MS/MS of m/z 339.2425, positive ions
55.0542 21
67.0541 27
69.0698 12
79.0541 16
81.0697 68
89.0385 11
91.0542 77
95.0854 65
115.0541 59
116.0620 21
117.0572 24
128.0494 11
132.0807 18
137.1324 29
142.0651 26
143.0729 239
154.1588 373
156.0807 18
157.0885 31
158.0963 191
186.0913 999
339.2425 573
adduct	[M+H]+
neutral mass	338.2358
formula	C22H30N2O
precursor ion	C22H31N2O+
fragments	186.0913 C12H12NO+, 158.0963 C11H12N+, 157.0885 C11H11N+, 154.1588 C10H20N+, 143.0729 C10H9N+, 95.0854 C7H11+, 91.0542 C7H7+, 81.0697 C6H9+
groups	tertiary amine; benzene ring; pyridine; pyrrolidine
name	2,8-dimethyl-3-[(1,3,3-trimethyl-6-azabicyclo[3.2.1]oct-6-yl)methyl]-4-quinolinol
smiles	Cc1[nH]c2c(C)cccc2c(=O)c1CN1CC2(C)CC1CC(C)(C)C2
instrument	Orbitrap ID-X, MSn scans merged into one pseudo-MS2
collision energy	stepped or merged NCE 20/30/40/60
